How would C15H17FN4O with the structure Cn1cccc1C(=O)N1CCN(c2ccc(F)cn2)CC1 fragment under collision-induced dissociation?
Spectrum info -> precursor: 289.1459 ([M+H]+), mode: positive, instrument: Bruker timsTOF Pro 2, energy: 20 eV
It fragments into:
strong (>30%): 108.045
medium (5-30%): 208.090 289.147
Ion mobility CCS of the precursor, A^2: 161.1
